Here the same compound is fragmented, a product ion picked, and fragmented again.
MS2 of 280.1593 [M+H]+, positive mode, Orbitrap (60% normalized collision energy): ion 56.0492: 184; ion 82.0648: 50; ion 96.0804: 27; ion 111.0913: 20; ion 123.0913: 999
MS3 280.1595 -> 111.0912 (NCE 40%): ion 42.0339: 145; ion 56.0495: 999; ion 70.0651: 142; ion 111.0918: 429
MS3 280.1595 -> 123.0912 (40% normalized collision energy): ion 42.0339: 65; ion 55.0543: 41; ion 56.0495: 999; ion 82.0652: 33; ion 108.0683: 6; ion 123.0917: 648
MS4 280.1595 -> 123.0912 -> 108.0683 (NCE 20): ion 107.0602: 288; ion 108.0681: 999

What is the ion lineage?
C13H22N5S+ -(C7H11N3S)-> C6H11N2+
C13H22N5S+ -(C6H11N3S)-> C7H11N2+ -(CH3)-> C6H8N2+
Question: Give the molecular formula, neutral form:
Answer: C13H21N5S
Question: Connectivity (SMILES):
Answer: c1(CNc2nc(C(C)(C)C)ns2)c(C)nn(C)c1C
